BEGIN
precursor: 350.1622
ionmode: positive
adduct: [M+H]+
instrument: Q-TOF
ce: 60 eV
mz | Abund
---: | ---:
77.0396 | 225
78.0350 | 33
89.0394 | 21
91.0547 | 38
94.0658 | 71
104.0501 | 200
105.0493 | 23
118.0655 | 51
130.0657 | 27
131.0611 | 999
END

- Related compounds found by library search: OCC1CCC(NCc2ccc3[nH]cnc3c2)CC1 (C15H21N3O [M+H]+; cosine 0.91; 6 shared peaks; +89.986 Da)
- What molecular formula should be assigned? C19H19N5O2
- Structure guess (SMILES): O=C(Cc1ccc(-n2cnnn2)cc1)N(c1ccccc1)C1CCOC1
- Chemical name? N-(oxolan-3-yl)-N-phenyl-2-[4-(1H-1,2,3,4-tetrazol-1-yl)phenyl]acetamide
